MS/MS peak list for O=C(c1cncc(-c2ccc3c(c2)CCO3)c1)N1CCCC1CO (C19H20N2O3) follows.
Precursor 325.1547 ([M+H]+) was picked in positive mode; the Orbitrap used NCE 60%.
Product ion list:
major (> 30 %)	171.0803 / 196.0754 [C13H10NO+] / 197.0833 [C13H11NO+] / 198.0911 [C13H12NO+] / 214.0861 / 226.0860 [C14H12NO2+]
moderate (5–30 %)	167.0729 [C12H9N+] / 168.0807 [C12H10N+]
